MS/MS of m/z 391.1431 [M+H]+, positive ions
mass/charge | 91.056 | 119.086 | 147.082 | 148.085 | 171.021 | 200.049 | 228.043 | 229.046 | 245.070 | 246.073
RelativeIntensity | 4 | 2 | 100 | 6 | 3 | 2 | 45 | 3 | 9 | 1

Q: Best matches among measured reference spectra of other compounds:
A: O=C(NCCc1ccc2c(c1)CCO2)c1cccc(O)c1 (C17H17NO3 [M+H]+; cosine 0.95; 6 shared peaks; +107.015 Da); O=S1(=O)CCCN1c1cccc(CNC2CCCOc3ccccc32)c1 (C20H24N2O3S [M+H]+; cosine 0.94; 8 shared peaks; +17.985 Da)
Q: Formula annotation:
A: C20H23ClN2O4
Q: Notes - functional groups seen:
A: amide; methoxy; secondary amine; benzene ring; aryl chloride
Q: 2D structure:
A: c1c(CNC2CCCOc3ccccc32)cc(OC)c(OCC(N)=O)c1Cl
Q: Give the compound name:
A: 2-(2-chloro-6-methoxy-4-{[(2,3,4,5-tetrahydro-1-benzoxepin-5-yl)amino]methyl}phenoxy)acetamide
Q: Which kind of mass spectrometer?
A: Bruker timsTOF Pro 2
Q: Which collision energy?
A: 20 eV
Q: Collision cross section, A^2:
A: 206.7
